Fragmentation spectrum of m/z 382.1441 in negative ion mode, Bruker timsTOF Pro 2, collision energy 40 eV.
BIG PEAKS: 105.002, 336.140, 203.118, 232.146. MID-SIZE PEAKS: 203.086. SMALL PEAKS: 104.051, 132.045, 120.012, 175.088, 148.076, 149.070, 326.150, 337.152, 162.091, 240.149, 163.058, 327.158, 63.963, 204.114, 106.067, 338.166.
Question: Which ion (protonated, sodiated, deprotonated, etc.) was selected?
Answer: [M+HCOO]-
Question: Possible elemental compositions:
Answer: C16H23N3O3S (-0.3 ppm), C18H24ClNO3 (+4.2 ppm), C12H25ClN5O2P (+7.3 ppm); 48 CHNOPSFCl formulas within 10 ppm
Question: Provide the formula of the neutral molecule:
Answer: C16H23N3O3S
Question: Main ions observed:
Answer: 336.140 C16H22N3O3S-; 232.146 C13H18N3O-; 203.118 C12H15N2O-; 203.086 C8H15N2O2S-; 132.045 C8H6NO-; 120.012 C3H6NO2S-; 105.002 C3H5O2S-; 104.051 C7H6N-
Question: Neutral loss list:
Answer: CH2O2 (formic acid from the adduct) to 336.140
Question: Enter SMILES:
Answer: O=C(CCc1ccncc1)NC1CCN(S(=O)(=O)C2CC2)CC1
